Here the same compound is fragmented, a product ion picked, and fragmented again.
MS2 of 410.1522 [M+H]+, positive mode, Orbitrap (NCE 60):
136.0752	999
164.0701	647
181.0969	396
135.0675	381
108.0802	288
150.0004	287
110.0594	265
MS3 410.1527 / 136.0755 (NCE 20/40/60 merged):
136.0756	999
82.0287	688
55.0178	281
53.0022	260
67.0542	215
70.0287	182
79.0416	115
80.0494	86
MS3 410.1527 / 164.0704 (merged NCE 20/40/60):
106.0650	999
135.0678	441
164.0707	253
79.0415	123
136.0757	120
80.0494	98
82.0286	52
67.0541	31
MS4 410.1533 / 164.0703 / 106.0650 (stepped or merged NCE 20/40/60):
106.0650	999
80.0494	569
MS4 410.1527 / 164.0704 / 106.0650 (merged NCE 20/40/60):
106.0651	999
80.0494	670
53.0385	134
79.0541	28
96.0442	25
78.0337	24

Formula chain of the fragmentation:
C22H24N3O3S+, minus C14H14N2O2S gives C8H10NO+
C22H24N3O3S+, minus C13H14N2OS gives C9H10NO2+, minus C2H2O2 gives C7H8N+
C22H24N3O3S+, minus C13H14N2OS gives C9H10NO2+, minus C2H2O2 gives C7H8N+
Which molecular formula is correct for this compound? C22H23N3O3S
Proposed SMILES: NC(=O)C1CCN(C2CC(=O)N(c3ccccc3Sc3ccccc3)C2=O)CC1
